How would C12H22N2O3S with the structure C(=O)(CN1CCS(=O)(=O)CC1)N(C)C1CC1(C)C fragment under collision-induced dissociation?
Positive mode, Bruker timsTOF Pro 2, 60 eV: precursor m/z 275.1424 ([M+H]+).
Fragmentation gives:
[82.0657, 274]
[83.0728, 140]
[104.0174, 77]
[120.0119, 127]
[148.0436, 1000]
Collision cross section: 166.8
